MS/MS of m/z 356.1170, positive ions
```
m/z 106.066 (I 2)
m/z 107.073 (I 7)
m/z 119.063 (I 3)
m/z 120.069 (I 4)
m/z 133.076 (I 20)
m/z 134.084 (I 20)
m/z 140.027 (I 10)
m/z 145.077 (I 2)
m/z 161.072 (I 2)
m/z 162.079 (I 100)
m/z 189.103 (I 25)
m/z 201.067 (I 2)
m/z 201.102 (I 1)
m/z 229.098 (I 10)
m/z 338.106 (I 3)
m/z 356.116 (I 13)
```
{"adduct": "[M+H]+", "neutral_mass": "355.1088", "formula": "C19H18ClN3O2", "smiles": "O=C1CCc2cc(NC3CCN(c4cccc(Cl)c4)C3=O)ccc2N1", "instrument": "Bruker timsTOF Pro 2", "collision_energy": "stepped 20/40/60 eV", "ccs": "194.3"}
